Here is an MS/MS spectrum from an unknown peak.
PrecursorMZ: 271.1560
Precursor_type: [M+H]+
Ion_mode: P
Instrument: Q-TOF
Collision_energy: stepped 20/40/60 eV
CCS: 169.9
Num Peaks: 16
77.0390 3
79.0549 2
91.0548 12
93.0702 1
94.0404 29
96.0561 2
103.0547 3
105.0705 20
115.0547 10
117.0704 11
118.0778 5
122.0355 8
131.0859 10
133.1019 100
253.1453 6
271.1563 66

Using [M+H]+, the arithmetic 271.1560 - 1.0073 gives 270.1487 Da for M.
10 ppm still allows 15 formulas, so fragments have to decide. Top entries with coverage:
C12H19FN4O2 -1.8 ppm, 93%
C15H18N4O +2.5 ppm, 100%
C13H23N2O2P -3.7 ppm, 76%
C8H15FN10 +8.2 ppm, 94%
C8H15FN10 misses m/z 253.1453; C15H18N4O gets it as C15H17N4+.
Of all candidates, C15H18N4O explains the product ions best (+2.5 ppm, RDBE 9).
Reading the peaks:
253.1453 C15H17N4+, loss of water (H2O)
133.1019 C10H13+, loss of C5H6N4O
131.0859 C10H11+, loss of C5H8N4O
122.0355 C5H4N3O+, loss of C10H15N
117.0704 C9H9+, loss of C6H10N4O
115.0547 C9H7+, loss of C6H12N4O
105.0705 C8H9+, loss of C7H10N4O
94.0404 C4H4N3+, loss of C11H15NO
91.0548 C7H7+, loss of C8H12N4O; benzyl/tropylium
We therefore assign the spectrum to Cc1cc(C)cc(CCNC(=O)c2nccnc2N)c1, a compound of formula C15H18N4O.
